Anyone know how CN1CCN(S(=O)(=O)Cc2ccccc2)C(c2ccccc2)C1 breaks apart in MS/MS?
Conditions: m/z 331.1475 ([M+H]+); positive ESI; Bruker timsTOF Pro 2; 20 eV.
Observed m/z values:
<pre>
	Mz 91.055 | y 71 | annotation C7H7+
	Mz 99.092 | y 2 | annotation C5H11N2+
	Mz 134.097 | y 25 | annotation C9H12N+
	Mz 146.097 | y 3 | annotation C10H12N+
	Mz 148.113 | y 3 | annotation C10H14N+
	Mz 160.113 | y 3 | annotation C11H14N+
	Mz 162.128 | y 10 | annotation C11H16N+
	Mz 175.124 | y 35 | annotation C11H15N2+
	Mz 177.137 | y 3
	Mz 210.128 | y 2
	Mz 223.090 | y 6 | annotation C11H15N2OS+
	Mz 224.144 | y 5
	Mz 267.186 | y 100
	Mz 331.148 | y 99 | annotation C18H23N2O2S+
</pre>
CCS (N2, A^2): 173.2
